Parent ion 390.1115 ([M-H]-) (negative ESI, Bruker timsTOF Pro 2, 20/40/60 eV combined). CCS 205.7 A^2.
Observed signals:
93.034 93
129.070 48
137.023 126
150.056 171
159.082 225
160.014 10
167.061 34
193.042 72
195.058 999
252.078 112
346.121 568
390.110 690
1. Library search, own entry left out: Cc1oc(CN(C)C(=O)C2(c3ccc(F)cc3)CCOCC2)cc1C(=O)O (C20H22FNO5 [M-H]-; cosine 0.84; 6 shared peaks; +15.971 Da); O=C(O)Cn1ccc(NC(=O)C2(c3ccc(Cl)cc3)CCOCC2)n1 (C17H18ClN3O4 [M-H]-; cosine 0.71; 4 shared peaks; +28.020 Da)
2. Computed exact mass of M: 391.1187
3. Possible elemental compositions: C20H22ClNO5 (+0.3 ppm), C13H28Cl2N3O4P (-1.7 ppm), C12H19F5N5O2P (-2.2 ppm), C17H26ClNO5S (-8.3 ppm); 136 CHNOPSFCl formulas within 10 ppm
4. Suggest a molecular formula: C20H22ClNO5
5. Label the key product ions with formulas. 346.121 C19H21ClNO3-, 195.058 C11H12ClO-, 159.082 C11H11O-, 150.056 C8H8NO2-, 137.023 C7H5O3-
6. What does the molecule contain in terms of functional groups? carboxylic acid, amide, benzene ring, furan, aryl chloride
7. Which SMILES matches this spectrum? Cc1oc(CN(C)C(=O)C2(c3ccc(Cl)cc3)CCOCC2)cc1C(=O)O
